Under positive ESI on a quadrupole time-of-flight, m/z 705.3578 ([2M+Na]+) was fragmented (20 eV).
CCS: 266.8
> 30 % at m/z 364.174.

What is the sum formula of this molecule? C18H23N5O2. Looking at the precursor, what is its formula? C36H46N10NaO4+.
